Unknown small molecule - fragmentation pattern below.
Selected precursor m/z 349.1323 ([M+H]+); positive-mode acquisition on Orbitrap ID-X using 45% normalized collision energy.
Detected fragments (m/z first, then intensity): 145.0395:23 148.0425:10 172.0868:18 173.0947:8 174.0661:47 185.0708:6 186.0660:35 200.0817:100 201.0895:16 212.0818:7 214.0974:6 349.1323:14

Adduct [M+H]+ -> M = 349.1323 - 1.0073 = 348.1250 Da
Accurate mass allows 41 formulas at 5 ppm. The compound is C16H20N4O3S (-1.7 ppm, 9 rings plus double bonds).
Fragment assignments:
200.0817 C11H10N3O+, loss of C5H11NO2S
186.0660 C10H8N3O+, loss of C6H13NO2S
174.0661 C9H8N3O+, loss of C7H13NO2S
172.0868 C10H10N3+, loss of C6H11NO3S
145.0395 C8H5N2O+, loss of C8H16N2O2S
Result: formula C16H20N4O3S, SMILES CN(CC1CN(c2cc(=O)n3ccccc3n2)C1)S(=O)(=O)C1CC1
